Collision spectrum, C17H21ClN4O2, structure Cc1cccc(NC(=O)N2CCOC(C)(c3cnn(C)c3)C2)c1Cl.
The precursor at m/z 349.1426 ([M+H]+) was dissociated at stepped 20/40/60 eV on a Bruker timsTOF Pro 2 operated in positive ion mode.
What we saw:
|mz|Int.|label|
|---:|---:|---:|
|349.143|374|C17H22ClN4O2+|
|267.091|140|C13H16ClN2O2+|
|208.109|311|C10H14N3O2+|
|182.130|1000|C9H16N3O+|
|139.087|104|C7H11N2O+|
|137.096|228||
|100.077|119|C5H10NO+|
CCS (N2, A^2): 181.8
